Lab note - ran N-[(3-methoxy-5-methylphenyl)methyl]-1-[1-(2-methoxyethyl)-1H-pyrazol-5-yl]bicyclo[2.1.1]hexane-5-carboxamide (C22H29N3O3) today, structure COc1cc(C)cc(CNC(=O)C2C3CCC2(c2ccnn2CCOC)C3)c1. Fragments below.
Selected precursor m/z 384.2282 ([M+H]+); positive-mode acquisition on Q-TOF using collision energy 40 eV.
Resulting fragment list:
peak_list = [(91.0549, 3, "C7H7+"), (105.0703, 5, "C8H9+"), (119.0609, 3, "C7H7N2+"), (133.0767, 5, "C8H9N2+"), (135.0813, 100, "C9H11O+"), (145.0774, 2, "C9H9N2+"), (147.0919, 2, "C9H11N2+"), (157.0769, 2, "C10H9N2+"), (159.0925, 8, "C10H11N2+"), (173.1080, 7, "C11H13N2+"), (175.0872, 3, "C10H11N2O+"), (191.1185, 11, "C11H15N2O+"), (201.1031, 15, "C12H13N2O+"), (205.1343, 7, "C12H17N2O+"), (233.1294, 22, "C13H17N2O2+")]
Collision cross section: 196.7
